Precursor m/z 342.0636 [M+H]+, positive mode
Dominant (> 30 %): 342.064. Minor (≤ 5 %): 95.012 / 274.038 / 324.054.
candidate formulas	C8H13F5N3O4P (-0.2 ppm), C17H12ClN3O3 (-1.2 ppm), C11H17Cl2F4NO2 (-2.7 ppm), C10H12ClN9OS (-3.2 ppm); 45 CHNOPSFCl formulas within 5 ppm
formula	C17H12ClN3O3
rdbe	13
groups	amide, benzene ring, pyridine, furan, aryl chloride
smiles	c1coc(C(=O)Nc2ccc(NC(=O)c3cccnc3)cc2Cl)c1
instrument	Orbitrap ID-X
collision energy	NCE 20
